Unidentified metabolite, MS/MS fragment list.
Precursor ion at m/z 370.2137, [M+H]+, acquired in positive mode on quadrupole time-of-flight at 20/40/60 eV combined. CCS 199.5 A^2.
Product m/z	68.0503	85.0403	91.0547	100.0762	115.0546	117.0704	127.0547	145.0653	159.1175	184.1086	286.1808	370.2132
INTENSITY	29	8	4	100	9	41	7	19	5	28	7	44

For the [M+H]+ case the neutral comes to 370.2137 - 1.0073 = 369.2064 Da.
For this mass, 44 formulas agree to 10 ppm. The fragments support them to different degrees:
C18H28FN3O4 +0.1 ppm, 83%
C21H27N3O3 +3.2 ppm, 89%
C15H28N7O2P +6.0 ppm, 89%
C14H24FN9O2 +7.4 ppm, 89%
Result: C21H27N3O3 (+3.2 ppm, RDBE 10). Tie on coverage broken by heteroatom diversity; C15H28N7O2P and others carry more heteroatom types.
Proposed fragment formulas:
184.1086 C8H14N3O2+, loss of C13H14O
145.0653 C10H9O+, loss of C11H19N3O2
117.0704 C9H9+, loss of C12H19N3O3
100.0762 C5H10NO+, loss of C16H18N2O2
68.0503 C4H6N+, loss of C17H22N2O3
Substructures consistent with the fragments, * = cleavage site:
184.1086 *N1CC(OC)CC1c1nnc(C)o1
145.0653 *C(=O)CC=Cc1ccc(*)cc1
117.0704 *c1ccc(C(C)C)cc1
100.0762 *C1CC(OC)CN1*
All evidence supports C21H27N3O3 with the connectivity COC1CC(c2nnc(C)o2)N(C(=O)CC=Cc2ccc(C(C)C)cc2)C1.
